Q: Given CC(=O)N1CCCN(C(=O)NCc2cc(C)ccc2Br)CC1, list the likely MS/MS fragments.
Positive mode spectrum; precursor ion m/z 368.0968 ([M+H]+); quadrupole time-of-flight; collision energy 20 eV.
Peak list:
30-100%: [143.1185 [C7H15N2O+]]
5-30%: [100.0761 [C5H10NO+],101.1079 [C5H13N2+],127.0871 [C6H11N2O+],182.9813 [C8H8Br+],368.0975 [C16H23BrN3O2+]]
0-5%: [169.0984 [C8H13N2O2+]]
